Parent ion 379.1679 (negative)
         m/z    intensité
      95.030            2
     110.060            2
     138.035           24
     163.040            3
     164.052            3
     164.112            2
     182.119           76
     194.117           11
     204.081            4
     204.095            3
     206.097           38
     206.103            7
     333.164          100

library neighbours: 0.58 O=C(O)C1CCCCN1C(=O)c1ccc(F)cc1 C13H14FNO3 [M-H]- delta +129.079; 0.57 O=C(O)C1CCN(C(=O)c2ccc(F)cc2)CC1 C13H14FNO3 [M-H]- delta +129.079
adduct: [M+HCOO]-
formula: C18H23FN2O3
neutral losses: CH2O2 (formic acid from the adduct) to 333.164
smiles: CC1(NC(=O)C2CCCN(C(=O)c3ccc(F)cc3)C2)CCOC1
name: 1-(4-fluorobenzoyl)-N-(3-methyloxolan-3-yl)piperidine-3-carboxamide
instrument: Bruker timsTOF Pro 2
collision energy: 40 eV
ccs: 188.1
